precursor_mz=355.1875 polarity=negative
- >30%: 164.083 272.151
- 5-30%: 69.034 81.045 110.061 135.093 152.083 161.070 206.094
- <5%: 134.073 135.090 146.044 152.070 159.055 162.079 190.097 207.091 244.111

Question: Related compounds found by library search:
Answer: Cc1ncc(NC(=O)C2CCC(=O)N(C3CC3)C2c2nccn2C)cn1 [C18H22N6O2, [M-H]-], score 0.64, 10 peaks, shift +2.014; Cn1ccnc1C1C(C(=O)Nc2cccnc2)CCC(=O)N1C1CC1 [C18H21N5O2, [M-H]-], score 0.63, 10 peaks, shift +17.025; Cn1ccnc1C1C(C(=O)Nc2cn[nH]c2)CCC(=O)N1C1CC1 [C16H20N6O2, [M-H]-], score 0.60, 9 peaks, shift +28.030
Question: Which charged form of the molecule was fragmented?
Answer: [M-H]-
Question: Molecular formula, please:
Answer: C18H24N6O2
Question: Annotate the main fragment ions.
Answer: 272.151 C14H18N5O-, 206.094 C10H12N3O2-, 164.083 C8H10N3O-, 161.070 C9H9N2O-, 69.034 C4H5O-
Question: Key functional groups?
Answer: amide, lactam, imidazole, pyrazole
Question: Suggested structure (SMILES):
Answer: Cc1c(NC(=O)C2CCC(=O)N(C3CC3)C2c2nccn2C)cnn1C
Question: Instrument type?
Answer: Bruker timsTOF Pro 2
Question: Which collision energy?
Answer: 40 eV
Question: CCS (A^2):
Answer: 189.9
